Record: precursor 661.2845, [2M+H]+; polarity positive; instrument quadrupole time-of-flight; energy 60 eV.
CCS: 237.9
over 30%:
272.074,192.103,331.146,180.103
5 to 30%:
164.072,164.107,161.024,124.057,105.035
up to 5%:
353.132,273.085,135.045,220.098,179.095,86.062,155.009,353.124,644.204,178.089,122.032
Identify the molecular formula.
C18H19FN2O3
SMILES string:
c1ccc(NC(=O)COc2cccc(C(=O)N(C)CC)c2)cc1F
